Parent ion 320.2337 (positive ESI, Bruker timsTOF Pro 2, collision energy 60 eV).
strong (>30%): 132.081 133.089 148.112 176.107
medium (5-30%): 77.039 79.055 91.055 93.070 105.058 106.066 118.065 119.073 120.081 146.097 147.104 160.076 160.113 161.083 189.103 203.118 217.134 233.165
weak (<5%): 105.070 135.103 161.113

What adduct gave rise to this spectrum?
[M+H]+
Mass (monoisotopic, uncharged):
319.2260
Candidate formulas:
C11H29N9S (-0.8 ppm), C18H29N3O2 (+1.4 ppm), C11H26FN9O (+6.2 ppm), C13H27F2N7 (-10.0 ppm); 11 CHNOPSFCl formulas within 10 ppm
What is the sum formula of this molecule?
C18H29N3O2
SMILES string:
CCc1nc(C(C)C)ccc1C(=O)N(C)CCN1CCOCC1
